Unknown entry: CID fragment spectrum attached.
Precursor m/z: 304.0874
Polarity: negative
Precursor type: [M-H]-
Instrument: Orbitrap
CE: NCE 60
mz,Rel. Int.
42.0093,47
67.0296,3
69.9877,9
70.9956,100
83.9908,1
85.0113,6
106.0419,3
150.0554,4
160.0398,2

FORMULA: C13H15N5O2S
SMILES: COc1ccc(C(=O)N2CCSCC2c2nn[nH]n2)cc1
